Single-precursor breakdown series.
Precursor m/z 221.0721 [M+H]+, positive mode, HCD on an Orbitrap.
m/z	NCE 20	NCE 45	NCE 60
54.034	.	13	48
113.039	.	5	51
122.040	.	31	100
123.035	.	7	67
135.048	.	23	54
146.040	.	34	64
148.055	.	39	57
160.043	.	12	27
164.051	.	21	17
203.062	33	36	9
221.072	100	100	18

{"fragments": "203.062 C11H8FN2O+; 160.043 C9H5FN2+; 146.040 C9H5FN+", "formula": "C11H9FN2O2", "smiles": "Cc1cn(-c2ccc(F)cc2)nc1C(=O)O"}
